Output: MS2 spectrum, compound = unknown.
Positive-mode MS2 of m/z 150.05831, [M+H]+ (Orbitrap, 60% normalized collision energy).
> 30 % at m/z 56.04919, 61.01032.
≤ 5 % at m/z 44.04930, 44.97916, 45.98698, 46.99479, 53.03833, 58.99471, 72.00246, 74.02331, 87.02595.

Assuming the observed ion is [M+H]+, M is 150.05831 - 1.0073 = 149.0510 Da.
Note: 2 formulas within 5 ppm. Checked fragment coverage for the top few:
C5H11NO2S -0.1 ppm, 100%
C3H5F2N5 -1.8 ppm, 35%
C5H11NO2S explains m/z 61.01032 as C2H5S+, a fragment for which C3H5F2N5 has no subformula.
Taking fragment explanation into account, C5H11NO2S ranks highest (-0.1 ppm; RDBE 1).
Proposed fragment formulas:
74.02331 C2H4NO2+, loss of C3H8S
61.01032 C2H5S+, loss of C3H7NO2
56.04919 C3H6N+, loss of C2H6O2S
44.97916 CHS+, loss of C4H11NO2
Identification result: methionine (C5H11NO2S) with SMILES O=C(O)C(N)CCSC.
Where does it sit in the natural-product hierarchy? Amino acids and Peptides > Small peptides > Aminoacids
